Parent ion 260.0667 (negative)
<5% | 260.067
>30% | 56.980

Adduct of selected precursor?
[M-H]-
Formula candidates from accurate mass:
C10H13F2N3OS (-2.9 ppm), C11H14F2NO2P (+3.7 ppm), C12H11N3O4 (-3.8 ppm); 10 CHNOPSFCl formulas within 5 ppm
Top-ranked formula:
C10H13F2N3OS
Predicted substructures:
amide
Annotated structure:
O=C(NCC1CCCC(F)(F)C1)c1cnns1
Which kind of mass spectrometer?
Orbitrap ID-X
CE:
NCE 20
